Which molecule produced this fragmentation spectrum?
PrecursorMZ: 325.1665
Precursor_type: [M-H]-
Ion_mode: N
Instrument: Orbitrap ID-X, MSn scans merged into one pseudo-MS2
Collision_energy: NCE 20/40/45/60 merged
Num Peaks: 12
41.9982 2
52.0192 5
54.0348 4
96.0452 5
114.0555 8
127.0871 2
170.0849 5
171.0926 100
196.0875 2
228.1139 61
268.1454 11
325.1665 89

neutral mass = 326.1743
precursor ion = C18H21N4O2-
fragments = 268.1454 C16H18N3O-; 228.1139 C13H14N3O-; 171.0926 C11H11N2-; 170.0849 C11H10N2-; 96.0452 C5H6NO-; 54.0348 C3H4N-; 52.0192 C3H2N-
formula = C18H22N4O2
rdbe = 10
groups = amide, lactam, benzene ring, piperazine, imidazole
smiles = Cc1cccc(-c2nc(C(=O)N3CC(=O)N(C)C(C)C3)c(C)[nH]2)c1
